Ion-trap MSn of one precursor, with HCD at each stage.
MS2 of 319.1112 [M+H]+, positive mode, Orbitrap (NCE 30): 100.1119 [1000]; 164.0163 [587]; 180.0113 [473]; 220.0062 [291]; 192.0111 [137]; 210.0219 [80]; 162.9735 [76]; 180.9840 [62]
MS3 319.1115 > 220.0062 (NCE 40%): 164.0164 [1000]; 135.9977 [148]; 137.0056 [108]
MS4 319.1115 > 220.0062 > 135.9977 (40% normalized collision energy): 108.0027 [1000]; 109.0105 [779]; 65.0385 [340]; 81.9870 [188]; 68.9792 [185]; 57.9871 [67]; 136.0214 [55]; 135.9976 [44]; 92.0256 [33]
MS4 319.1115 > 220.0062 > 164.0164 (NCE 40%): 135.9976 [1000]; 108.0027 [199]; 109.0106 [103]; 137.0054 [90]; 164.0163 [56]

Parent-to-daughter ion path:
C16H19N2O3S+ -(C6H13N)-> C10H6NO3S+ -(C2O2)-> C8H6NOS+
From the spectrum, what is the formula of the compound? C16H18N2O3S. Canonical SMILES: CC1CCCCN1C(=O)Cn1c(=O)sc2ccccc2c1=O.
